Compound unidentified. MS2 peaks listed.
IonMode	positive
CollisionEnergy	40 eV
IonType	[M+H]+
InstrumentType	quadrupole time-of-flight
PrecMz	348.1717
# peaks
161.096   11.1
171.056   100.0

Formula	C21H21N3O2
Name	N-(isoquinolin-5-yl)-2-(4-methoxyphenyl)pyrrolidine-1-carboxamide
Smiles	COc1ccc(C2CCCN2C(=O)Nc2cccc3cnccc23)cc1
